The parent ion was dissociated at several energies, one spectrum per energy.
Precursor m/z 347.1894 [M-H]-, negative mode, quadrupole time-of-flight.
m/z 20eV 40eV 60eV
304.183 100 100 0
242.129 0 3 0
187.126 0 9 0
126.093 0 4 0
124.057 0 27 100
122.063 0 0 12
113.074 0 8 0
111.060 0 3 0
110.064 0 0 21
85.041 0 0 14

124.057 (C7H7FN-) becomes the base peak at high energy, while 304.183 (C17H23FN3O-) holds that role at low energy.
Formula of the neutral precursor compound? C18H25FN4O2. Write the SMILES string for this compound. Cc1ccc(F)c(N2CCCC(NC(=O)C3CCCN3C(N)=O)C2)c1.
